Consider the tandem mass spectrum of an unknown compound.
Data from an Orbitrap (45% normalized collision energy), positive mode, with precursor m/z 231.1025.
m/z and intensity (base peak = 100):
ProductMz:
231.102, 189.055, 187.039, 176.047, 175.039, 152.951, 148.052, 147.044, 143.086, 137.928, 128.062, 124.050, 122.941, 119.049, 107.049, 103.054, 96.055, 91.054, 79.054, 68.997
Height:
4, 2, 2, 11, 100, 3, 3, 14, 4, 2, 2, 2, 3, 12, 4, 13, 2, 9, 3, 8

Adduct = [M+H]+
Neutral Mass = 230.0943
Formula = C14H14O3
Rdbe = 8
Class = Phenylpropanoids and polyketides > Coumarins and derivatives > Hydroxycoumarins
Np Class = Shikimates and Phenylpropanoids; Coumarins; Simple coumarins
Smiles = CC(C)=CCc1cc2ccc(=O)oc2cc1O
Name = Demethylsuberosin
